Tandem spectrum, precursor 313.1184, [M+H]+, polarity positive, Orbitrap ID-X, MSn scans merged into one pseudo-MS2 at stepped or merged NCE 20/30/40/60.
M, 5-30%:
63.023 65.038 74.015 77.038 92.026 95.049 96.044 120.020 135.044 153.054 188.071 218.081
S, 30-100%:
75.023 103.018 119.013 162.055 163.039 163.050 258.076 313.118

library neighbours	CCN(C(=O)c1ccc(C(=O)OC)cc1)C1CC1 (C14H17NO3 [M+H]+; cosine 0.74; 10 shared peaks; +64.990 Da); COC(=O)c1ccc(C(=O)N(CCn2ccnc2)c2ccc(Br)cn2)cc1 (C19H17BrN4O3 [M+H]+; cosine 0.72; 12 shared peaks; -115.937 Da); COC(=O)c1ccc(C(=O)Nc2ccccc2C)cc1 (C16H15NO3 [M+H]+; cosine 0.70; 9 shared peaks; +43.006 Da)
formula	C17H16N2O4
fragments	163.050 C8H7N2O2+, 163.039 C9H7O3+, 119.013 C7H3O2+, 103.018 C7H3O+, 75.023 C6H3+
groups	ester, amide, methoxy, benzene ring, pyridine
name	methyl 4-[3-(pyridin-3-yloxy)azetidine-1-carbonyl]benzoate
smiles	COC(=O)c1ccc(C(=O)N2CC(Oc3cccnc3)C2)cc1
